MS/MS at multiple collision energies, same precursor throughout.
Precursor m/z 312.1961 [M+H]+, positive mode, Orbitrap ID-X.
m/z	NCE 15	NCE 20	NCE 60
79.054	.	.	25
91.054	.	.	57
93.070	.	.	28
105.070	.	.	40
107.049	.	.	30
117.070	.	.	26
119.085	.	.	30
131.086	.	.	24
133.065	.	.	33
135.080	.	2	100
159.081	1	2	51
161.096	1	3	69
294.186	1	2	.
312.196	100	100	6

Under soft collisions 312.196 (C20H26NO2+) leads; under hard collisions 135.080 (C9H11O+) leads.
What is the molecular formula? C20H25NO2. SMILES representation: CC12CCC3=C4CCC(=O)C=C4CCC3C1CCC2(O)CC#N. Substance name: Dienogest.
